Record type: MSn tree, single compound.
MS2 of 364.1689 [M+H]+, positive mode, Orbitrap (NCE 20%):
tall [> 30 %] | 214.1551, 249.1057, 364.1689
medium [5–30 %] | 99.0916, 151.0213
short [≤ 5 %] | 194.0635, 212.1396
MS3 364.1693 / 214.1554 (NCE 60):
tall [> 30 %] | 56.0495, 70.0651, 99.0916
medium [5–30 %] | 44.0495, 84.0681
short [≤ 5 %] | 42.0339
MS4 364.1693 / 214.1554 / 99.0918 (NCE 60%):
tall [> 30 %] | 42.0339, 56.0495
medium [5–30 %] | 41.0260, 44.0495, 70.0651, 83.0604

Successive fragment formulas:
C18H26N3O3S+, minus C8H6OS gives C10H20N3O2+, minus C5H9NO2 gives C5H11N2+
What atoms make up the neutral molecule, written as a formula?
C18H25N3O3S
Proposed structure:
C1CN(CC(=O)N2CCOCC2)CCN1C(=O)C1CC1c1ccsc1
